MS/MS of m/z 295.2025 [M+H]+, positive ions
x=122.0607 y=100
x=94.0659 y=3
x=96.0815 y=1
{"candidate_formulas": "C9H26N8OS (+0.7 ppm), C16H26N2O3 (+3.0 ppm), C15H31ClO3 (-3.2 ppm), C10H27N6O2P (+6.5 ppm), C9H23FN8O2 (+8.2 ppm); 14 CHNOPSFCl formulas within 10 ppm", "formula": "C16H26N2O3", "precursor_ion": "C16H27N2O3+", "groups": "ester; amide", "smiles": "CCOC(=O)CC(C)(NC(=O)c1ccn(C)c1C)C(C)C", "instrument": "Bruker timsTOF Pro 2", "collision_energy": "stepped 20/40/60 eV"}
